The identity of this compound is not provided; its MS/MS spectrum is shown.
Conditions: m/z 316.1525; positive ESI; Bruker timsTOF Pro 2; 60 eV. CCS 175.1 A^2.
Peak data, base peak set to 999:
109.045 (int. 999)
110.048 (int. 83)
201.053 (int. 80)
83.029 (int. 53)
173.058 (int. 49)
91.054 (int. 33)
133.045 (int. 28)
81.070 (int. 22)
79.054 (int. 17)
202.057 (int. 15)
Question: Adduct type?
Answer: [M+H]+
Question: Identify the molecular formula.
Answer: C16H20F3NO2
Question: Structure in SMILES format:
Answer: O=C(NC1CCCC1CO)c1ccc(CCC(F)(F)F)cc1
